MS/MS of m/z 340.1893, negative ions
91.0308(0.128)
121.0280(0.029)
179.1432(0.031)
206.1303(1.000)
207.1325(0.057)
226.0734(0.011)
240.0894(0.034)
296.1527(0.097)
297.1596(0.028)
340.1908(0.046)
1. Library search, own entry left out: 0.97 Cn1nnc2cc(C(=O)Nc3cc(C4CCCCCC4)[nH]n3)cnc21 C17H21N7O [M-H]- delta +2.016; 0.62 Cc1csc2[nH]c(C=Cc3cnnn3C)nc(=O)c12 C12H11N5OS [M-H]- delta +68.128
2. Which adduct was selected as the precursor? [M-H]-
3. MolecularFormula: C17H23N7O
4. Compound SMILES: CC(Cc1cc(NC(=O)c2cnc3c(c2)nnn3C)[nH]n1)C(C)(C)C
5. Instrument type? Bruker timsTOF Pro 2
6. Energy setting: 40 eV
7. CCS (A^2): 195.4
